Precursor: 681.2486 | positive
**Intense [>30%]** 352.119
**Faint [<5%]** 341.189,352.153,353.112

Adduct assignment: [2M+Na]+
What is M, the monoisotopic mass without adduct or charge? 329.1288
Anyone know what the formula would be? C16H16FN5O2
Which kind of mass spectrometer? Bruker timsTOF Pro 2
Energy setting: 20 eV
CCS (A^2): 251.1
